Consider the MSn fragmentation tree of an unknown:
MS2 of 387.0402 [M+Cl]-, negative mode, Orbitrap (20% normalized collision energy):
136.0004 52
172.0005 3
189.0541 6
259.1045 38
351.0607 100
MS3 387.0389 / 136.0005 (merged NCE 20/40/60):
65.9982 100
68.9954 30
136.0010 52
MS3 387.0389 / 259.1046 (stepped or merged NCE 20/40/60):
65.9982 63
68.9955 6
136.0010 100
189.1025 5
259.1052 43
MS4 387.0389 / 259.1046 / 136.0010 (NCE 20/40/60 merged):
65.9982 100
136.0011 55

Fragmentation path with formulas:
C13H15ClF3N2O4S-, minus C9H14ClNO3S gives C4HF3NO-
Formula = C13H15F3N2O4S
Name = N-(3-METHYLBUTYL)-5-[5-(TRIFLUOROMETHYL)-1,2-OXAZOL-3-YL]FURAN-2-SULFONAMIDE
Smiles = CC(C)CCNS(=O)(=O)c1ccc(-c2cc(C(F)(F)F)on2)o1
